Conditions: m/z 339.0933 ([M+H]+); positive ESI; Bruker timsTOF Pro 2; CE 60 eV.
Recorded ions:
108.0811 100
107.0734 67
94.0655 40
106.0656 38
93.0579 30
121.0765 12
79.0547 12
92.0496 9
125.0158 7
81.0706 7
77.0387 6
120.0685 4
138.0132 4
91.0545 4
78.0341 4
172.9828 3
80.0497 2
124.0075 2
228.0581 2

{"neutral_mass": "338.0856", "formula": "C16H19ClN2O2S", "name": "{[3-chloro-5-(ethanesulfonyl)phenyl]methyl}[(6-methylpyridin-3-yl)methyl]amine", "smiles": "CCS(=O)(=O)c1cc(Cl)cc(CNCc2ccc(C)nc2)c1"}
